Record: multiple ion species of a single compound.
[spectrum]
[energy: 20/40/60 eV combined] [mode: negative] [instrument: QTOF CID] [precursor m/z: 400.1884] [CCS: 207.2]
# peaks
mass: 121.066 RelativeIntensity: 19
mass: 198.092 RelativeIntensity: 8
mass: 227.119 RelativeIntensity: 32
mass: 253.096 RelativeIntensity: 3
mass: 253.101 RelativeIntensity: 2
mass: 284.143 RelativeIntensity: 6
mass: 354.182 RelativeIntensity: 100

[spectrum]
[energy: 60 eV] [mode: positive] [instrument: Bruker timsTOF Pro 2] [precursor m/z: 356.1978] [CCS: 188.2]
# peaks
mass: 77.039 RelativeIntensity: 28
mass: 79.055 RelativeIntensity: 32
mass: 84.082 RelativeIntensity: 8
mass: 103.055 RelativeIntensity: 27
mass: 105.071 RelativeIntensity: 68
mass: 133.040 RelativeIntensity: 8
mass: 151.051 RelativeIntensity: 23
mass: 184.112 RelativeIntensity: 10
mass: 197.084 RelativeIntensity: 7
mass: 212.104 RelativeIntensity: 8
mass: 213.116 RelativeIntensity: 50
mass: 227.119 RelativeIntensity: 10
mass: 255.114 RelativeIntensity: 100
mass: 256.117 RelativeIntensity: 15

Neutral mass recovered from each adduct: 355.1902 from 400.1884 as [M+HCOO]-; 355.1905 from 356.1978 as [M+H]+.
1. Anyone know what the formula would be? C20H25N3O3
2. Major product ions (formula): from the [M+HCOO]- precursor, 354.182 C20H24N3O3-, 227.119 C14H15N2O-, 198.092 C13H12NO-, 121.066 C8H9O-
3. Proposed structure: Cc1cccc(Oc2cc(CNC(=O)N3CCC(C)(O)C3)ccn2)c1C
